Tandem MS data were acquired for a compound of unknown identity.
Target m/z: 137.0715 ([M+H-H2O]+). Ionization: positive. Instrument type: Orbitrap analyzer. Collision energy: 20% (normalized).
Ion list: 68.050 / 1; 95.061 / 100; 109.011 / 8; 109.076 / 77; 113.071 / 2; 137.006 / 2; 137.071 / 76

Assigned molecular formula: C7H10N2O2. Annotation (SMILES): C(Cc1ccn(C)n1)C(=O)O.
